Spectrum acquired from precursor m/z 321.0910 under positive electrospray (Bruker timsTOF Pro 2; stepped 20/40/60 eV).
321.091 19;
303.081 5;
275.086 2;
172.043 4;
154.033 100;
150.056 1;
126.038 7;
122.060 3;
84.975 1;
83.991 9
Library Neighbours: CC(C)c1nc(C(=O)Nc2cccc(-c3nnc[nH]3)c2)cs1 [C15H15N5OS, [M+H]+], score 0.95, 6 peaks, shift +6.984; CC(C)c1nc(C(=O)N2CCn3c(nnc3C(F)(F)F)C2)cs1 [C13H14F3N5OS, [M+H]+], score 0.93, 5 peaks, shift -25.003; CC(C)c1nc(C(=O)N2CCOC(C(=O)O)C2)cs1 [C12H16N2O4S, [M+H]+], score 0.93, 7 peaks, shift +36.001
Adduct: [M+H]+
Neutral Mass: 320.0831
Formula: C15H16N2O4S
Name: 2-{3-[2-(propan-2-yl)-1,3-thiazole-4-amido]phenoxy}acetic acid
Smiles: CC(C)c1nc(C(=O)Nc2cccc(OCC(=O)O)c2)cs1
